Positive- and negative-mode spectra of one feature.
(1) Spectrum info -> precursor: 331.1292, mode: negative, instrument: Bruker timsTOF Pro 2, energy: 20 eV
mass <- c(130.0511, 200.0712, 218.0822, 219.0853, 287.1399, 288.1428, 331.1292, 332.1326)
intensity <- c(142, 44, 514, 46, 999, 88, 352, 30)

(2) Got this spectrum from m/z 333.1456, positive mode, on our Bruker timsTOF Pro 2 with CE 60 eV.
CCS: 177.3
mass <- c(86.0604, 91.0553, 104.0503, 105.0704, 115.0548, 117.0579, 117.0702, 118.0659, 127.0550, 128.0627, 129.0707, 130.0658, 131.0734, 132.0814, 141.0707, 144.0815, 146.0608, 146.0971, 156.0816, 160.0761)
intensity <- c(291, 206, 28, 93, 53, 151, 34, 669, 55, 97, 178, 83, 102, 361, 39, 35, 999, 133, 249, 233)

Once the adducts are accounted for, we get 332.1365 from 331.1292 as [M-H]-, 332.1383 from 333.1456 as [M+H]+.
{"formula": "C17H20N2O5", "fragments": "from the [M-H]- precursor, 287.1399 C16H19N2O3-; 218.0822 C12H12NO3-; 200.0712 C12H10NO2-; 130.0511 C5H8NO3-", "smiles": "O=C1Cc2cc(CCCC(=O)N3CCOCC3C(=O)O)ccc2N1", "name": "4-[4-(2-oxo-2,3-dihydro-1H-indol-5-yl)butanoyl]morpholine-3-carboxylic acid"}
